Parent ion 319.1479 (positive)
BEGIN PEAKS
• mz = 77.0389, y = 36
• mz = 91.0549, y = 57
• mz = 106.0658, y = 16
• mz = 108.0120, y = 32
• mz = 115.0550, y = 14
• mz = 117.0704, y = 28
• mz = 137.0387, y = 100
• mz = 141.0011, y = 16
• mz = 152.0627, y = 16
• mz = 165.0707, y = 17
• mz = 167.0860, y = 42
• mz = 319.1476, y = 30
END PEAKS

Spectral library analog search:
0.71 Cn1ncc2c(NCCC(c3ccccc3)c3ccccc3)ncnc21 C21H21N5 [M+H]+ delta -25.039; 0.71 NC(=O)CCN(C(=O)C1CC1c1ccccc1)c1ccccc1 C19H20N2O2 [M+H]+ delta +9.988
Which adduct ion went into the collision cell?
[M+H]+
Assigned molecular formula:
C17H22N2O2S
What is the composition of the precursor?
C17H23N2O2S+
Key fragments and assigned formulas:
167.0860 C13H11+; 117.0704 C9H9+; 108.0120 C2H6NO2S+; 91.0549 C7H7+; 77.0389 C6H5+
Diagnostic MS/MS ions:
91.0549 = benzyl/tropylium, 77.0389 = phenyl
What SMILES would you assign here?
CN(C)S(=O)(=O)NCCC(c1ccccc1)c1ccccc1
MS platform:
Bruker timsTOF Pro 2
Which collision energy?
20/40/60 eV combined
Collision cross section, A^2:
170.3
